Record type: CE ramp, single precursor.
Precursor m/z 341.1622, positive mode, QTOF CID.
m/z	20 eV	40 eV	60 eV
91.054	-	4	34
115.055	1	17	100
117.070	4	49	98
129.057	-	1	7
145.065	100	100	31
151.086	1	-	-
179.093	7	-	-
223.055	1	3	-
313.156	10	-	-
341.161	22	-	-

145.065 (C10H9O+) dominates at low energy and 115.055 (C9H7+) at high energy.
adduct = [M+H]+
fragments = 145.065 C10H9O+; 117.070 C9H9+; 115.055 C9H7+; 91.054 C7H7+
formula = C18H20N4O3
smiles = O=C(NC1CC(C(=O)O)CC1n1ccnn1)c1cccc2c1CCC2
name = (3R,4S)-3-(2,3-dihydro-1H-indene-4-amido)-4-(1H-1,2,3-triazol-1-yl)cyclopentane-1-carboxylic acid
